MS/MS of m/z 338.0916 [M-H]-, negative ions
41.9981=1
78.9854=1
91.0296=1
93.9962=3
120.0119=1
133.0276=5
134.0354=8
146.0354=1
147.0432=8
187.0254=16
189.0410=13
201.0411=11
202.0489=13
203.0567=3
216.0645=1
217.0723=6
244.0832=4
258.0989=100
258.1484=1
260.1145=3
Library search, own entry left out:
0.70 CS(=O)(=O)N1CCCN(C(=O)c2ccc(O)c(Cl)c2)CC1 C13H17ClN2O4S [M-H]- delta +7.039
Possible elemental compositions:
C14H18FN5S2 (+0.3 ppm), C9H21F3N3O3PS (-1.3 ppm), C13H14FN5O5 (+2.9 ppm), C13H17N5O4S (-3.7 ppm), C13H23ClNO5P (-4.0 ppm); 36 CHNOPSFCl formulas within 5 ppm
Deduce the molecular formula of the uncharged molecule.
C13H17N5O4S
Degree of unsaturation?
8
Structure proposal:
O=C(c1cnc2[nH]c(=O)[nH]c2c1)N1CCN(S(C)(=O)=O)C(C)C1
Instrument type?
Orbitrap ID-X
CE:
NCE 60%
